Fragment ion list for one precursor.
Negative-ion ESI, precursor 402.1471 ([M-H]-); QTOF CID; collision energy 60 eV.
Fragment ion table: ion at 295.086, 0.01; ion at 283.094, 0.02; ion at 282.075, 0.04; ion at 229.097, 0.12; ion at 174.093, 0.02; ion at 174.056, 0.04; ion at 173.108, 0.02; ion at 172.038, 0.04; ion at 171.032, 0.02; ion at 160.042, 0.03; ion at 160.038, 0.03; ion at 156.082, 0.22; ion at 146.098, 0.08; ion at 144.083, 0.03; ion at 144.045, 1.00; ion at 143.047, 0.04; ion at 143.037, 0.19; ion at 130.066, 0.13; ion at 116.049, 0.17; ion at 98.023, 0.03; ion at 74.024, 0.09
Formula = C23H21N3O4
Smiles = O=C1COCC(CC2CN(C(=O)c3c[nH]c(=O)c4ccccc34)c3ccccc32)N1
Name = 4-{3-[(5-oxomorpholin-3-yl)methyl]-2,3-dihydro-1H-indole-1-carbonyl}-1,2-dihydroisoquinolin-1-one
